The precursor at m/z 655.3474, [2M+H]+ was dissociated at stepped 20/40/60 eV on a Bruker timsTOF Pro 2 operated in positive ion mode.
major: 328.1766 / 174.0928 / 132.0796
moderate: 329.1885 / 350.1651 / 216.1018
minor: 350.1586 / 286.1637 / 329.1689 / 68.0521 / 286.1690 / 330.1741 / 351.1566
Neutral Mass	327.1695
Formula	C17H21N5O2
Smiles	CC(=O)N1CCc2ccccc2C1CC(=O)NCc1cnnn1C
